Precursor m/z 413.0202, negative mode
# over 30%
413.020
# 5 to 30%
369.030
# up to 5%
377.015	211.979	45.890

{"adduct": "[M-H]-", "neutral_mass": "414.0286", "formula": "C19H12Cl2N4O3", "fragments": "369.030 C18H11Cl2N4O-", "smiles": "[nH]1c(-n2[nH]c(C)c(C3OC(=O)c4ccccc43)c2=O)nc2c(Cl)c(Cl)ccc12", "instrument": "Orbitrap ID-X", "collision_energy": "20% (normalized)"}
